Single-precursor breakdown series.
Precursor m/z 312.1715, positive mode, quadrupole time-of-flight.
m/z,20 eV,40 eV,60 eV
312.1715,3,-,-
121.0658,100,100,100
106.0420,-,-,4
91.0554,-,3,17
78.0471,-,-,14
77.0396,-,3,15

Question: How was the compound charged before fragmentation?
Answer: [M+H]+
Question: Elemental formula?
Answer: C18H21N3O2
Question: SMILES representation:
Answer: c1(Cn2ccc(NC(=O)C3C4CCCC43)n2)ccc(OC)cc1
Question: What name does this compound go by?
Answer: N-{1-[(4-methoxyphenyl)methyl]-1H-pyrazol-3-yl}bicyclo[3.1.0]hexane-6-carboxamide
